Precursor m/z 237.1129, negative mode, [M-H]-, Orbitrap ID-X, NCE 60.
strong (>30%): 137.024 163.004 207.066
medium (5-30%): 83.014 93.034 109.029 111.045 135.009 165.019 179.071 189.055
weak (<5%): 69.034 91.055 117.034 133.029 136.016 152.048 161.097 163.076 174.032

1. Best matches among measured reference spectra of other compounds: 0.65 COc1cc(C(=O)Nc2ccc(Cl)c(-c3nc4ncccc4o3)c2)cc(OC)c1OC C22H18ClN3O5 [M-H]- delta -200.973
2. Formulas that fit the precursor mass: C11H20F2OS (-0.5 ppm), C13H18O4 (-1.4 ppm), C8H19ClN4O2 (+2.2 ppm); 6 CHNOPSFCl formulas within 5 ppm
3. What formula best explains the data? C13H18O4
4. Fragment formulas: 207.066 C11H11O4-, 189.055 C11H9O3-, 165.019 C8H5O4-, 137.024 C7H5O3-, 109.029 C6H5O2-
5. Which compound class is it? Carbonyl compounds
6. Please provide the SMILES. c1(O)cc(OC)c(C(=O)CCC)c(O)c1CC
7. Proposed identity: Deoxyphomalone
8. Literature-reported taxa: Leptosphaeria etheridgei
